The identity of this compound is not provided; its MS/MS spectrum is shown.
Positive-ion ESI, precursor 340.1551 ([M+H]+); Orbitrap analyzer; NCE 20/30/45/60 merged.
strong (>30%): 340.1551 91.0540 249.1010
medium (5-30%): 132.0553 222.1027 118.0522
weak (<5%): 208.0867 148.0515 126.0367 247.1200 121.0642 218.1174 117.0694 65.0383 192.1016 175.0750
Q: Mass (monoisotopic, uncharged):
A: 339.1484
Q: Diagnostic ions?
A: 91.0540 = benzyl/tropylium
Q: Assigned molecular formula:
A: C21H17N5
Q: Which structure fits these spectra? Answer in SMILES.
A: c1(Cn2c3ccccc3n3c(Nc4ccccc4)nnc23)ccccc1
